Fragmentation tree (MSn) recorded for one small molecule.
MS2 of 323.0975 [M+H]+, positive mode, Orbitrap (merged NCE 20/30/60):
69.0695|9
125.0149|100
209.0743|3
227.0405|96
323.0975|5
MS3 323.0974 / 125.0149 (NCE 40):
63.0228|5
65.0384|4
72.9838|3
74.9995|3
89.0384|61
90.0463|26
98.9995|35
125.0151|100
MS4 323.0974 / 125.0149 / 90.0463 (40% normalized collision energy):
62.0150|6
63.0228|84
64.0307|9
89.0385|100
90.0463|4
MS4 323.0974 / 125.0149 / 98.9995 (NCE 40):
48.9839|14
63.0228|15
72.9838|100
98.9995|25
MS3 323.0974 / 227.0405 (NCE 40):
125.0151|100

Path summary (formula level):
C16H20ClN2OS+, minus C9H14N2OS gives C7H6Cl+, minus Cl gives C7H6+
C16H20ClN2OS+, minus C9H14N2OS gives C7H6Cl+, minus C2H2 gives C5H4Cl+
C16H20ClN2OS+, minus C6H8O gives C10H12ClN2S+
Question: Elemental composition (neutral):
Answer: C16H19ClN2OS
Question: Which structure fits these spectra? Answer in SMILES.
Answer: O=C(C1CCCC1)N1CCN=C1SCc1ccc(Cl)cc1
